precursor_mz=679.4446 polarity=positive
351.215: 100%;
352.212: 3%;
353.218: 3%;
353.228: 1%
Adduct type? [2M+Na]+. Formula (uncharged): C19H28N4O. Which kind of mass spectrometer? Bruker timsTOF Pro 2. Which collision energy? 40 eV. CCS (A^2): 262.2.
